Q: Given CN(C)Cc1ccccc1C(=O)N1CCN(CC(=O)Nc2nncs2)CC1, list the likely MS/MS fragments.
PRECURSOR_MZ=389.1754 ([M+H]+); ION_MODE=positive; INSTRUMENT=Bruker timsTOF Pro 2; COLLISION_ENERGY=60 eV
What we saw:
[91.0546/579(C7H7+) 119.0496/999(C8H7O+) 144.0809/21(C10H10N+) 160.0763/28(C10H10NO+) 162.0919/488(C10H12NO+) 215.1182/26(C13H15N2O+)]
